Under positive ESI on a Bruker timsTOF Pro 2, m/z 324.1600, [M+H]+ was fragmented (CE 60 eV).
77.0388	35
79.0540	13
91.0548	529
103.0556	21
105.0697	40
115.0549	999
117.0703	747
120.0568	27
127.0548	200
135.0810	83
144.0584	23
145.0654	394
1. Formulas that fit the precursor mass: C20H21NO3 (+1.8 ppm), C10H22FN7O2S (-3.9 ppm), C15H19F2N5O (-9.4 ppm); 32 CHNOPSFCl formulas within 10 ppm
2. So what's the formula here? C20H21NO3
3. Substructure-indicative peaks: 91.0548 = benzyl/tropylium; 77.0388 = phenyl
4. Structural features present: amide; methoxy; benzene ring; furan
5. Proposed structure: COc1cc(CC(=O)NC(C)c2cc3ccccc3o2)ccc1C
